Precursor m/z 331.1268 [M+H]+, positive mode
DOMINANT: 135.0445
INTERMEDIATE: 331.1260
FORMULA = C15H17F3N2O3
FRAGMENTS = 135.0445 C8H7O2+
SMILES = c12ccc(CN(C)C(=O)C3CNCC3C(F)(F)F)cc1OCO2
INSTRUMENT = Bruker timsTOF Pro 2
COLLISION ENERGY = 20 eV
CCS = 170.9
